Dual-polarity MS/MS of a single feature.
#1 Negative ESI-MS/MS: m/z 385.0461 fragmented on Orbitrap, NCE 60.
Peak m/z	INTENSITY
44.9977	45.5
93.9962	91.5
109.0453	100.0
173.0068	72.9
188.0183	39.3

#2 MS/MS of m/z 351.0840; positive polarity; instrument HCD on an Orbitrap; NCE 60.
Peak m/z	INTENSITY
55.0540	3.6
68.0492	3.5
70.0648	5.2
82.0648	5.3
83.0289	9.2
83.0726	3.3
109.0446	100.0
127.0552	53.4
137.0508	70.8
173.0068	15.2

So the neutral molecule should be 350.0767 from 385.0461 as [M+Cl]-; 350.0767 from 351.0840 as [M+H]+.
Q: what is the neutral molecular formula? C13H19FN2O4S2
Major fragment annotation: from the [M+H]+ precursor, 173.0068 C7H6FO2S+; 109.0446 C7H6F+; 82.0648 C5H8N+; 70.0648 C4H8N+; 55.0540 C4H7+
Connectivity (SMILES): Cc1ccc(S(=O)(=O)N2CCCC(NS(C)(=O)=O)C2)cc1F
